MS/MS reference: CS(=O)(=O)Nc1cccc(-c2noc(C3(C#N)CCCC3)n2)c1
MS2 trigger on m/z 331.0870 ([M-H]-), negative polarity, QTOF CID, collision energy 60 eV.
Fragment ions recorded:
#mass/charge;Relative
162.067;100
94.067;24
129.033;10
131.048;8
92.051;6
104.038;4
144.056;3
CCS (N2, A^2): 185.1
